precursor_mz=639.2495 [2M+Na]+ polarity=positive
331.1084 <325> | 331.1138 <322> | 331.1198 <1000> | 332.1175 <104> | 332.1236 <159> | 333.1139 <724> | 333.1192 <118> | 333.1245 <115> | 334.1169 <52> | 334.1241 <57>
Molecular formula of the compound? C16H21ClN2O2. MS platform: Bruker timsTOF Pro 2. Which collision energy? 20 eV. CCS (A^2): 248.5.
